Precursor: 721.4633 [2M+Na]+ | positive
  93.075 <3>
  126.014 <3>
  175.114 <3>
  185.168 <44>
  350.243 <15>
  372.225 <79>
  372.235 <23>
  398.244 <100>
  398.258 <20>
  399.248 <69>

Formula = C19H31N3O3
Precursor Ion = C38H62N6NaO6+
Fragments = 372.225 C19H31N3NaO3+
Rdbe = 6
Groups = amide, tertiary amine, pyrrolidine
Smiles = Cc1noc(C)c1COC1CCN(CC(=O)N(CC(C)C)C2CC2)C1
Instrument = Bruker timsTOF Pro 2
Collision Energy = 20 eV
Ccs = 250.5
